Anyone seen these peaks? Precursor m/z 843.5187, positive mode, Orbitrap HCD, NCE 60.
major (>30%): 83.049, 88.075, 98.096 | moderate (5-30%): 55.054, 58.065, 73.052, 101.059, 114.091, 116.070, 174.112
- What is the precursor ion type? [M+H]+
- So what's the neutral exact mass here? 842.5140
- Which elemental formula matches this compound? C43H74N2O14
- What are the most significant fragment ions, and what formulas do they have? 174.112 C8H16NO3+, 101.059 C5H9O2+, 98.096 C6H12N+, 88.075 C4H10NO+, 83.049 C5H7O+, 73.052 C3H7NO+, 58.065 C3H8N+, 55.054 C4H7+
- Superclass/class: Organooxygen compounds / Carbohydrates and carbohydrate conjugates
- Report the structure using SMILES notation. COC1C(O)CC(=O)OC(C)CC=CC=CC(OC2CCC(N(C)C)C(C)O2)C(C)CC(CC=O)C1OC1OC(C)C(OC2CC(C)(O)C(O)C(C)O2)C(N(C)C)C1O
- Title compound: Spiramycin
